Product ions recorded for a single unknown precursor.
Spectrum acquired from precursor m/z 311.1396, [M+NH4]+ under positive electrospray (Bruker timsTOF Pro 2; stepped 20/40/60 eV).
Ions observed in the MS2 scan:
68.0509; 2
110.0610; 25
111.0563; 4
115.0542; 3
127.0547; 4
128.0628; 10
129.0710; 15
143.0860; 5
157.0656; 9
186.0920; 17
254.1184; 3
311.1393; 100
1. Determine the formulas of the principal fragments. 254.1184 C11H17ClN5+, 110.0610 C6H8NO+
2. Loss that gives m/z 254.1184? C2H3NO
3. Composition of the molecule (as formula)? C13H16ClN5O
4. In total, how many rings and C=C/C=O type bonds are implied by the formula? 8
5. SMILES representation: Cc1nc(C2CCCCN2C(=O)c2cc(Cl)c[nH]2)n[nH]1
